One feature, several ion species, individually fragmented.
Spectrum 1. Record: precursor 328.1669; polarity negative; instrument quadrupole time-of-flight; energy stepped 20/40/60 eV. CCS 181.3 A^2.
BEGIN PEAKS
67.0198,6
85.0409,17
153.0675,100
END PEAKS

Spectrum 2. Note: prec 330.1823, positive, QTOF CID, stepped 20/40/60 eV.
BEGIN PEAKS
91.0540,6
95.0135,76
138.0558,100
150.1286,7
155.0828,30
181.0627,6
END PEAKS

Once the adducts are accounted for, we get 329.1742 from 328.1669 as [M-H]-, 329.1750 from 330.1823 as [M+H]+.
Identify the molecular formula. C18H23N3O3. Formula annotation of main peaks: from the [M+H]+ precursor, 155.0828 C7H11N2O2+, 150.1286 C10H16N+, 138.0558 C7H8NO2+, 95.0135 C5H3O2+, 91.0540 C7H7+. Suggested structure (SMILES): CC(CCc1ccccc1)NC(=O)NCCNC(=O)c1ccco1.
